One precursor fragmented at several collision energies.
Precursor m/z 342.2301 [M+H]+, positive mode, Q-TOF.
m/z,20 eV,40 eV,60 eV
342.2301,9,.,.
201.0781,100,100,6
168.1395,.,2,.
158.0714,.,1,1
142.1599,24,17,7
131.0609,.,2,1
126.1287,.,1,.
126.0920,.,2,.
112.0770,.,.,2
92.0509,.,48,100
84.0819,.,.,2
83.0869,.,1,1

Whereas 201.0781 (C10H9N4O+) is the most intense fragment under gentle conditions, 92.0509 (C6H6N+) prevails under harsh ones.
1. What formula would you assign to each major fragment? 201.0781 C10H9N4O+; 142.1599 C9H20N+; 92.0509 C6H6N+
2. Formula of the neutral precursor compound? C19H27N5O
3. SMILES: CC(C)C1CCCN(C(=O)Nc2ccnn2Cc2ccccn2)CC1
